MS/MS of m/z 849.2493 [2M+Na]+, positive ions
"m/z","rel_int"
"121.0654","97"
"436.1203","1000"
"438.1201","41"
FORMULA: C22H23NO5S
DIAGNOSTIC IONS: 121.0654 = methoxybenzyl
SMILES: COc1ccc(CN(C(=O)c2oc3ccccc3c2C)C2CCS(=O)(=O)C2)cc1
INSTRUMENT: Bruker timsTOF Pro 2
COLLISION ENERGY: 60 eV
CCS: 281.8
